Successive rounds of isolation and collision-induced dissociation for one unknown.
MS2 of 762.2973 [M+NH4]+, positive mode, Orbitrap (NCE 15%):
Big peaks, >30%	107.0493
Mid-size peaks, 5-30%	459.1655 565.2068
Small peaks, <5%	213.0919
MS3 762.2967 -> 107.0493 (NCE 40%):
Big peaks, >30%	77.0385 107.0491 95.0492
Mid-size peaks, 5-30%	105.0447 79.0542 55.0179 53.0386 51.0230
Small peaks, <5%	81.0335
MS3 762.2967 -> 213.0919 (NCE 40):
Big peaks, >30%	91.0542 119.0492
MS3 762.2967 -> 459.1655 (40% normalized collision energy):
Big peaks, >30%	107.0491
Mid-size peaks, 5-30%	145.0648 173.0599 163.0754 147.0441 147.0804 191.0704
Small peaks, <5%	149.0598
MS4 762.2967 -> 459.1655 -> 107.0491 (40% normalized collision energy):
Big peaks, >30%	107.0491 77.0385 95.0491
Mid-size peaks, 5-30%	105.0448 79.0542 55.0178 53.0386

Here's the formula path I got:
C37H48NO16+ -(C30H41NO15)-> C7H7O+
C37H48NO16+ -(C13H21NO7)-> C24H27O9+ -(C17H20O8)-> C7H7O+
{"formula": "C37H44O16", "class": "Organooxygen compounds / Carbohydrates and carbohydrate conjugates", "smiles": "CC(=O)OC(C)C(O)(Cc1ccc(O)cc1)C(=O)OC(C)C(O)(Cc1ccc(O)cc1)C(=O)OCc1ccc(OC2OC(CO)C(O)C(O)C2O)cc1"}
